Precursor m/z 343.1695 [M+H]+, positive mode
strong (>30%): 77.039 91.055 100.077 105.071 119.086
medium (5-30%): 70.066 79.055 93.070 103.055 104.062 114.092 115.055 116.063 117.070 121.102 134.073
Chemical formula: C16H26N2O4S
Fragmentation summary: 105.071 C8H9+; 100.077 C5H10NO+; 77.039 C6H5+
Interpret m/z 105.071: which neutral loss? C8H18N2O4S
Which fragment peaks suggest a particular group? 100.077 = methylene-morpholinium; 77.039 = phenyl
Which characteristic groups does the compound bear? methoxy, tertiary amine, sulfonamide, benzene ring, morpholine
Which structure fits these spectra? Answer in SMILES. c1c(C)c(OC)c(C)c(C)c1S(=O)(=O)NCCN1CCOCC1
Instrument: Bruker timsTOF Pro 2
Energy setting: 60 eV
CCS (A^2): 181.7
